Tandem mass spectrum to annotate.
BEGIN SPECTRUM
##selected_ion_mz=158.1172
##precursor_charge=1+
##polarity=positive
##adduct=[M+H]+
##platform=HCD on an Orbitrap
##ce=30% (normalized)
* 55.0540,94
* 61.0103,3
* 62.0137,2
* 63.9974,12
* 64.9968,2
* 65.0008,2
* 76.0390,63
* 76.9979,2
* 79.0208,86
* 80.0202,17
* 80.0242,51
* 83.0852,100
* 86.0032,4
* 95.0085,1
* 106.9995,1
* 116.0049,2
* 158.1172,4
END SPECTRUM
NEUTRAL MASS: 157.1103
PRECURSOR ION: C8H16NO2+
FRAGMENTS: 83.0852 C6H11+, 76.0390 C2H6NO2+, 55.0540 C4H7+
FORMULA: C8H15NO2
NAME: N-cyclohexylglycine
SMILES: O=C(O)CNC1CCCCC1
